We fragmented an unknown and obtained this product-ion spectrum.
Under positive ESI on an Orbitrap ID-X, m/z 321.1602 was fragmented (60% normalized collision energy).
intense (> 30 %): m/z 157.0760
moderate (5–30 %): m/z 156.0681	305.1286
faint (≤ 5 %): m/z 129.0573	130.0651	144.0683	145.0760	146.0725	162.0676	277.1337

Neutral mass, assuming [M+H]+: 321.1602 - 1.0073 = 320.1529 Da.
Formula: C20H20N2O2, +1.4 ppm, RDBE 12 (one of 19 candidates at 5 ppm).
Explaining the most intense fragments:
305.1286 C19H17N2O2+, loss of CH4
157.0760 C10H9N2+, loss of C10H12O2
156.0681 C10H8N2+, loss of C10H13O2
129.0573 C9H7N+, loss of C11H14NO2
Proposed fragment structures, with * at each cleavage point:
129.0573 *c1ccnc2ccccc12
The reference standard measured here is 4-(6,7-dimethoxy-1,2,3,4-tetrahydroisoquinolin-2-yl)quinoline, C20H20N2O2, COc1cc2c(cc1OC)CN(c1ccnc3ccccc13)CC2.
